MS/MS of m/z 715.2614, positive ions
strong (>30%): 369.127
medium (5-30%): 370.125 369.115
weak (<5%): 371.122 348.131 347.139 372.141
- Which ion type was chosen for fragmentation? [2M+Na]+
- Anyone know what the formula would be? C18H22N2O3S
- Note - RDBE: 9
- Which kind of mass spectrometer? Bruker timsTOF Pro 2
- Which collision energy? 20/40/60 eV combined
- Collision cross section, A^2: 274.8
